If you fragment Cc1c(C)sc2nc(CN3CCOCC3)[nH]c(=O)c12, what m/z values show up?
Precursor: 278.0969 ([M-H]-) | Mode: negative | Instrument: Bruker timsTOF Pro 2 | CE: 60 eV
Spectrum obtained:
high [above 30% of base peak]: 152.017
mid [5-30%]: 177.013 [C8H5N2OS-], 193.041, 205.045 [C10H9N2OS-], 218.036, 218.042, 232.054 [C11H10N3OS-]
low [below 5%]: 218.051 [C11H10N2OS-], 232.065
